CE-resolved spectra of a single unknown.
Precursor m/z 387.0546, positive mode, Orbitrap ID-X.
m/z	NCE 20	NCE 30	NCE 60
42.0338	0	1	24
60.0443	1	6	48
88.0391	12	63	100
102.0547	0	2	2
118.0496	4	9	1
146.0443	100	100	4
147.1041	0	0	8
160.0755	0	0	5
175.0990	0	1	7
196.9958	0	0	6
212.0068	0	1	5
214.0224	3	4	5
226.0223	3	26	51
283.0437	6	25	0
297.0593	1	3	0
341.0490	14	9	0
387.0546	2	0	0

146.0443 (C5H8NO4+) dominates at low energy and 88.0391 (C3H6NO2+) at high energy.
What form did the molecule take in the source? [M+H]+. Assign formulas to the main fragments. 341.0490 C14H18BrN2O3+; 283.0437 C12H16BrN2O+; 226.0223 C10H13BrN+; 146.0443 C5H8NO4+; 88.0391 C3H6NO2+; 60.0443 C2H6NO+; 42.0338 C2H4N+. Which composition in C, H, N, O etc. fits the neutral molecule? C15H19BrN2O5. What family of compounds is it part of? Organic acids and derivatives > Carboxylic acids and derivatives > Amino acids, peptides, and analogues. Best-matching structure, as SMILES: Cc1cc(C)c(NC(=O)CN(CC(=O)O)CC(=O)O)c(C)c1Br. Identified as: Mebrofenin.
